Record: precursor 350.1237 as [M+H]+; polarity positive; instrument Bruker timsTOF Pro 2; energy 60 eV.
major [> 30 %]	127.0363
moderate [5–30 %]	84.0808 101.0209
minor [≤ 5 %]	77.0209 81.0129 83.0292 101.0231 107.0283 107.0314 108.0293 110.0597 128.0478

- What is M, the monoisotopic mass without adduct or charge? 349.1159
- Precursor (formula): C15H22F2NO4S+
- List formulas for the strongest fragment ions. 127.0363 C7H5F2+; 84.0808 C5H10N+
- Write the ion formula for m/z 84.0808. C5H10N+
- Which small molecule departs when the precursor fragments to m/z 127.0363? C8H17NO4S
- What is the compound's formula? C15H21F2NO4S
- Double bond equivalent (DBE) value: 5
- Which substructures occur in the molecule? methoxy; sulfonamide; benzene ring; morpholine; aryl fluoride
- Deduced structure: COCC1CN(S(=O)(=O)Cc2c(F)cccc2F)CC(C)(C)O1
